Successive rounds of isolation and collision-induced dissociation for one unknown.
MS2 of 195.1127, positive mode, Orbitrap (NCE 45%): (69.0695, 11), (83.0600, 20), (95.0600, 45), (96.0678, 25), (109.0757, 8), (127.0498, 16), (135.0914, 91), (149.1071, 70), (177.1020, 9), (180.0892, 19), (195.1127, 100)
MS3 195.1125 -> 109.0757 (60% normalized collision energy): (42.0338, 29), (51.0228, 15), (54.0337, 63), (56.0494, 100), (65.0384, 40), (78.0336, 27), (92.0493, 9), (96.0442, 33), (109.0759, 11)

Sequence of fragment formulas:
C10H15N2O2+ -(C4H6O2)-> C6H9N2+
{"adduct": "[M+H]+", "formula": "C10H14N2O2", "smiles": "Cc1cn2c(n1)C(C)CC(C(=O)O)C2"}
